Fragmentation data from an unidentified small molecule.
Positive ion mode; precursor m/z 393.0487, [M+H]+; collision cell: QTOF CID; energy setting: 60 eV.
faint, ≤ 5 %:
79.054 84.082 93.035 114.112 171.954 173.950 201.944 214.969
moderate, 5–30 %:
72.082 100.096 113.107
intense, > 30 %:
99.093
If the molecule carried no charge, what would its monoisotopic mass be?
392.0405
Write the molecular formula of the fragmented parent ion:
C14H22BrN2O4S+
Which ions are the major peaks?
113.107 C6H13N2+, 99.093 C5H11N2+, 84.082 C5H10N+, 79.054 C6H7+, 72.082 C4H10N+
m/z 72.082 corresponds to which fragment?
C4H10N+
What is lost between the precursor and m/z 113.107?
C8H9BrO4S
Give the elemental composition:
C14H21BrN2O4S
What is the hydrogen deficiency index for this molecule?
5
Structural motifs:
methoxy; secondary amine; sulfonamide; benzene ring; piperazine; aryl bromide
Give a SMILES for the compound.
COc1cc(Br)c(S(=O)(=O)N2CC(C)NC(C)C2)cc1OC
